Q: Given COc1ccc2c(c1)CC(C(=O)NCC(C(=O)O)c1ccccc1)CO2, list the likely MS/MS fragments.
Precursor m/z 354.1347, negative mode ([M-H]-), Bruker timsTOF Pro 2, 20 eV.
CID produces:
206.0826: 1.000 <C11H12NO3->
163.0768: 0.240 <C10H11O2->
148.0522: 0.080 <C9H8O2->
176.0720: 0.048 <C10H10NO2->
188.0723: 0.036 <C11H10NO2->
Ion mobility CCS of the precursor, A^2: 198.1
